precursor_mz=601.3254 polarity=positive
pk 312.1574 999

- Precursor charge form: [2M+Na]+
- Monoisotopic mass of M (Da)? 289.1678
- What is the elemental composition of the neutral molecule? C17H23NO3
- Assign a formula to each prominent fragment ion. 312.1574 C17H23NNaO3+
- Key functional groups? amide; phenol; benzene ring
- Assigned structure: C1CCOC2C1C(NC(=O)Cc1ccccc1O)C2(C)C
- Name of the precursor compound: N-{8,8-dimethyl-2-oxabicyclo[4.2.0]octan-7-yl}-2-(2-hydroxyphenyl)acetamide
- Instrument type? Bruker timsTOF Pro 2
- Collision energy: 40 eV
- Collision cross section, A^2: 248.6
